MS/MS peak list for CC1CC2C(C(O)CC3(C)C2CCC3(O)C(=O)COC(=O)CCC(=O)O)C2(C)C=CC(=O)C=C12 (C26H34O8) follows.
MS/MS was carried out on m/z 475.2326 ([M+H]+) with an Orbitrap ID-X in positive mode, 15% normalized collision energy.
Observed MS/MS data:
101.0228 -- 19.9 <C4H5O3+>
135.0802 -- 33.5 <C9H11O+>
161.0957 -- 70.8 <C11H13O+>
185.0960 -- 28.8 <C13H13O+>
187.1114 -- 20.2 <C13H15O+>
251.1427 -- 31.5 <C18H19O+>
253.1586 -- 52.0 <C18H21O+>
279.1375 -- 20.8 <C19H19O2+>
279.1739 -- 29.4 <C20H23O+>
281.1899 -- 15.4 <C20H25O+>
293.1533 -- 21.1 <C20H21O2+>
293.1904 -- 21.1 <C21H25O+>
303.1749 -- 45.0 <C22H23O+>
321.1847 -- 100.0 <C22H25O2+>
339.1954 -- 87.4 <C22H27O3+>
457.2222 -- 36.6 <C26H33O7+>
